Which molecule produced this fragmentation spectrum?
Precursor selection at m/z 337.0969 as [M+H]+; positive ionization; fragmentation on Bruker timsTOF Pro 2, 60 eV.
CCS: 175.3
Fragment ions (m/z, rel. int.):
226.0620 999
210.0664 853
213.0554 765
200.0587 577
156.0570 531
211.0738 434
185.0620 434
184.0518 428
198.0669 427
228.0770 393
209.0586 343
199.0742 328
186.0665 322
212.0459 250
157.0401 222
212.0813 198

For [M+H]+ the neutral molecule weighs 337.0969 - 1.0073 = 336.0896.
Accurate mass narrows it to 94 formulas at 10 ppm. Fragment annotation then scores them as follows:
C12H10F2N8O2 +0.4 ppm, 100%
C13H14FN6O2P -1.1 ppm, 100%
C14H16N4O4S +1.2 ppm, 100%
C14H14ClFN6O -1.6 ppm, 100%
C9H11F3N8O3 -3.0 ppm, 97%
C14H16N4O4S or C12H10F2N8O2? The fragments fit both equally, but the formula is C14H16N4O4S (+1.2 ppm, RDBE 9).
Peak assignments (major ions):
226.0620 C12H8N3O2+, loss of C2H9NO2S
210.0664 C12H8N3O+, loss of C2H9NO3S
200.0587 C11H8N2O2+, loss of C3H9N2O2S
198.0669 C11H8N3O+, loss of C3H9NO3S
184.0518 C10H6N3O+, loss of C4H11NO3S
Substructure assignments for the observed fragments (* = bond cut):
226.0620 *Nc1c(C#N)cnc2c(OC)cc(OC)cc12
The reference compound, COc1cc(OC)c2ncc(C#N)c(NCCS(N)(=O)=O)c2c1, has the formula C14H16N4O4S.
Alternative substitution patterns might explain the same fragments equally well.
